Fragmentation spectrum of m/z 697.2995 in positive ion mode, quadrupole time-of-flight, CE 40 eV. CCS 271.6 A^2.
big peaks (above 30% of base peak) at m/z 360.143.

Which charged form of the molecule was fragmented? [2M+Na]+. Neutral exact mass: 337.1539. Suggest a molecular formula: C18H19N5O2.
